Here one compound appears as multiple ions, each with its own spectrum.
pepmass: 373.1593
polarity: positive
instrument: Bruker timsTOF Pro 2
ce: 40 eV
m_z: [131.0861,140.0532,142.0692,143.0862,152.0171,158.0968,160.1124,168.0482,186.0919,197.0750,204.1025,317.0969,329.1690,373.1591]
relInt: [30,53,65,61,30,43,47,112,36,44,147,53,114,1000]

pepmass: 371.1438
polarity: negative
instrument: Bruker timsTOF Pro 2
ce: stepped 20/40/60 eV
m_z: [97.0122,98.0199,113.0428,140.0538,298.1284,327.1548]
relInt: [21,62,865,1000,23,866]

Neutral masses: 372.1520 from 373.1593 as [M+H]+, 372.1511 from 371.1438 as [M-H]-.
Q: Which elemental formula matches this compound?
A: C20H24N2O3S
Q: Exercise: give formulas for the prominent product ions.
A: from the [M-H]- precursor, 327.1548 C19H23N2OS-, 140.0538 C7H10NS-
Q: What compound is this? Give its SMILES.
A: CC(C)(C)c1ncsc1C(=O)N1CCC(C(=O)O)(c2ccccc2)CC1
